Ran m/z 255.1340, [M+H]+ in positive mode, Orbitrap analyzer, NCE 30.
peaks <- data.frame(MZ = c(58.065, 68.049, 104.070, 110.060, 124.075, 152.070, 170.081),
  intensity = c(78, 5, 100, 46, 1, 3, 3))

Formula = C12H18N2O4
Rdbe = 5
Groups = carboxylic acid; amide
Smiles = Cc1noc(C)c1CCC(=O)N(C)C(C)C(=O)O
